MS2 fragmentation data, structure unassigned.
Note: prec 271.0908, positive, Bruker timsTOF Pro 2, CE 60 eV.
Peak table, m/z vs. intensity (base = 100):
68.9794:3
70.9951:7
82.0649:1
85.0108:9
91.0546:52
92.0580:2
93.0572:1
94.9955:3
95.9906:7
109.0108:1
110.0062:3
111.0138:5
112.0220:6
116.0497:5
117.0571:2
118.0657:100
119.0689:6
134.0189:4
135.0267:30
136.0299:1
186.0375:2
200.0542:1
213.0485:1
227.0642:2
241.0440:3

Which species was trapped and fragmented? [M+H]+
Composition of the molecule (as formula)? C15H14N2OS
2D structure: Cc1cccc(-c2nc(-c3c(C)noc3C)cs2)c1
